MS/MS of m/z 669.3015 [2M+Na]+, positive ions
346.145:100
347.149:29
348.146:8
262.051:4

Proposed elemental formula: C17H25NO3S
Molecular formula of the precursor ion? C34H50N2NaO6S2+
Assign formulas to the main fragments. 346.145 C17H25NNaO3S+, 262.051 C11H13NNaO3S+
Substructures: amide, sulfone, benzene ring
Which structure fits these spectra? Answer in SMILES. CCS(=O)(=O)c1cccc(CC(=O)N2CC(C)(C)C2(C)C)c1
Instrument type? Bruker timsTOF Pro 2
Collision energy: stepped 20/40/60 eV
CCS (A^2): 254.1
